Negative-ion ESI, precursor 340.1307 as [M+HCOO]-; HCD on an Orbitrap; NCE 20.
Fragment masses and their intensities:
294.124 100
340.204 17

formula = C17H17N3O2
smiles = NC(=O)c1ccc(NC(=O)N2CCc3ccccc3C2)cc1
